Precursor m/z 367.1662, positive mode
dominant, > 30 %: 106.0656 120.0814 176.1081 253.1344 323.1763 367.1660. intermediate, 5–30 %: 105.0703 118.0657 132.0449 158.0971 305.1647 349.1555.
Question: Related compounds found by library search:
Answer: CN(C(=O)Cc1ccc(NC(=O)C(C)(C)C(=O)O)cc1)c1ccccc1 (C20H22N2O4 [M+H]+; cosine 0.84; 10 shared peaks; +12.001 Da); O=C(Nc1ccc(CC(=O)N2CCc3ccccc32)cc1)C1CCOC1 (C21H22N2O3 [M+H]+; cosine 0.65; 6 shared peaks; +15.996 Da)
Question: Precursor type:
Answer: [M+H]+
Question: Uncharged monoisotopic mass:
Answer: 366.1580
Question: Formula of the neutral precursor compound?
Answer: C21H22N2O4
Question: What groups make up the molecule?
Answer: carboxylic acid, amide, benzene ring
Question: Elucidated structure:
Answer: c12ccccc1CCN2C(=O)Cc1ccc(NC(=O)C(C)(C)C(=O)O)cc1
Question: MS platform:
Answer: Bruker timsTOF Pro 2
Question: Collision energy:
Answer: 20/40/60 eV combined
Question: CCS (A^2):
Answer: 199.0
